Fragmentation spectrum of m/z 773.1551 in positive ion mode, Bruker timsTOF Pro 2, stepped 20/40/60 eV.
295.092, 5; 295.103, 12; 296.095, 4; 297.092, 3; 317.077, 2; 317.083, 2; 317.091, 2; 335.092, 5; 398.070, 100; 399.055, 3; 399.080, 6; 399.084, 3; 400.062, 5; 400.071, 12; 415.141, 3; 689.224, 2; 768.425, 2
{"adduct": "[2M+Na]+", "formula": "C16H17N5O2S2"}
